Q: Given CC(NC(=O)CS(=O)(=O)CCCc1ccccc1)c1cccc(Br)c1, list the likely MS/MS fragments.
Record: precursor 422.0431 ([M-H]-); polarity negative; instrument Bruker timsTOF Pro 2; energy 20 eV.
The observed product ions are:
picco 77.979: 3
picco 78.986: 9
picco 93.002: 100
picco 197.064: 63
picco 422.044: 30
Collision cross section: 193.5
